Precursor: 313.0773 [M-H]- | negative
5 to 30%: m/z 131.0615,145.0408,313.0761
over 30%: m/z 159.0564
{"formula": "C15H14N4O2S", "smiles": "c12ccccc1ncc(=O)n2CC(=O)NCc1nc(C)cs1", "instrument": "Bruker timsTOF Pro 2", "collision_energy": "20 eV", "ccs": "172.9"}
